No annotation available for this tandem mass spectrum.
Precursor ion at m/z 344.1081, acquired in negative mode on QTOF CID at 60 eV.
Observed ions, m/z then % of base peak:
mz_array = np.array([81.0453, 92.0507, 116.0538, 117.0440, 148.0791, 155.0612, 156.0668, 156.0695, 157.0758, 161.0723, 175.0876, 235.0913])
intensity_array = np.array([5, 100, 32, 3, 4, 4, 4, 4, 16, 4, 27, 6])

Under [M-H]-, neutral M equals 344.1081 + 1.0073 = 345.1154 Da.
Tolerance 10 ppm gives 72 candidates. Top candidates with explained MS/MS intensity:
C10H19N9OS2 -0.1 ppm, 100%
C14H20FN3O4S -1.4 ppm, 100%
C17H19N3O3S +1.9 ppm, 100%
C12H20ClN7OS +4.4 ppm, 100%
No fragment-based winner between C17H19N3O3S and C10H19N9OS2; C17H19N3O3S is assigned (+1.9 ppm, RDBE 10).
Taking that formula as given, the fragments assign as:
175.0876 C10H11N2O-, loss of C7H7NO2S
161.0723 C9H9N2O-, loss of C8H9NO2S
157.0758 C10H9N2-, loss of C7H9NO3S
155.0612 C10H7N2-, loss of C7H11NO3S
116.0538 C5H10NS-, loss of C12H8N2O3
92.0507 C6H6N-, loss of C11H12N2O3S
81.0453 C4H5N2-, loss of C13H13NO3S
Suggested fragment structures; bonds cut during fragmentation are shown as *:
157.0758 *c1ccc(-n2ncc(*)c2C)cc1
155.0612 *c1ccc(-n2ncc(*)c2C)cc1
116.0538 *N1CCSC(C)C1
81.0453 *c1cnn(*)c1C
Best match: 5-methyl-1-[4-(2-methylthiomorpholine-4-carbonyl)phenyl]-1H-pyrazole-4-carboxylic acid (C17H19N3O3S), SMILES Cc1c(C(=O)O)cnn1-c1ccc(C(=O)N2CCSC(C)C2)cc1
